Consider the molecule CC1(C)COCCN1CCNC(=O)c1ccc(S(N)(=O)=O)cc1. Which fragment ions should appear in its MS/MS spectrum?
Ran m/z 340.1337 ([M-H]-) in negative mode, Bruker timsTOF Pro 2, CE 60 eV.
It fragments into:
strong (>30%): 92.051 147.056 155.004
medium (5-30%): 117.046 211.018
weak (<5%): 77.967 79.982 91.042
CCS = 193.9
